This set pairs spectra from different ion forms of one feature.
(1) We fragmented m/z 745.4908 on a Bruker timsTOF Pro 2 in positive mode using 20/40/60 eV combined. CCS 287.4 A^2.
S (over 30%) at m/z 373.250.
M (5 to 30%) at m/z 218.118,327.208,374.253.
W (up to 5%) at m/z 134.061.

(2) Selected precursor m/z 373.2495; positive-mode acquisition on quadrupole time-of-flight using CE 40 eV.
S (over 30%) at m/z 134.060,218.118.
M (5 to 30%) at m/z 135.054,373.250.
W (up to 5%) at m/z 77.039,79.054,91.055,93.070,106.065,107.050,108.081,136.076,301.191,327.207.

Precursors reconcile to 372.2418 from 745.4908 as [2M+H]+, 372.2422 from 373.2495 as [M+H]+.
Neutral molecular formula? C22H32N2O3
What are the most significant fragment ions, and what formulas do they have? from the [2M+H]+ precursor, 373.250 C22H33N2O3+; 327.208 C20H27N2O2+; 218.118 C13H16NO2+
Give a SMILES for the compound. CCOC1CC2(CCN(C(=O)c3ccc(NC(=O)CC(C)C)c(C)c3)C2)C1
